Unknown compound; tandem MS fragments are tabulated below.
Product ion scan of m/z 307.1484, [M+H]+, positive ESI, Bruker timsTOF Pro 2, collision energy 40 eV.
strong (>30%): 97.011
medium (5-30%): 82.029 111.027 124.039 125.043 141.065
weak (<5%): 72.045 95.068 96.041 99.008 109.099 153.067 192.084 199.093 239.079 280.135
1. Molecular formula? C16H22N2O2S
2. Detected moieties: amide; thiophene
3. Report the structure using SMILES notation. CCC(CC)C(NC(=O)c1c(C)noc1C)c1cccs1
